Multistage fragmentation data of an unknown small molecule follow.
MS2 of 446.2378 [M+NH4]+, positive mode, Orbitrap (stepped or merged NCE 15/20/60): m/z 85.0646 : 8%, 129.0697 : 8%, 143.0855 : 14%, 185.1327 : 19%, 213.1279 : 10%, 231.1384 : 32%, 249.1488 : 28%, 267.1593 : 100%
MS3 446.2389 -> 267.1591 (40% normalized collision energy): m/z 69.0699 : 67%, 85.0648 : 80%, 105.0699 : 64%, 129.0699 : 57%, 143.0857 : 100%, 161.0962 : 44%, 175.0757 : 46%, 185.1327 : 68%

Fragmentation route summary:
C21H36NO9+ -(C6H13NO5)-> C15H23O4+
Empirical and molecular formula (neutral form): C21H32O9
Annotation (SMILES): C=C1C(=O)OC2CC(C)=C(C(C)CCCOC3OC(CO)C(O)C(O)C3O)C(O)C12
